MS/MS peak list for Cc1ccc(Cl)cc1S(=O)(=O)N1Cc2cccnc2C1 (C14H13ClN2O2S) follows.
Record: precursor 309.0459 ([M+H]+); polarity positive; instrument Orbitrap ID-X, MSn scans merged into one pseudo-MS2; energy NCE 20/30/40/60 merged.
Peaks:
strong (>30%): 65.038 119.060 [C7H7N2+] 309.046 [C14H14ClN2O2S+]
medium (5-30%): 92.049 [C6H6N+] 110.060
weak (<5%): 93.057 [C6H7N+] 120.068 [C7H8N2+]
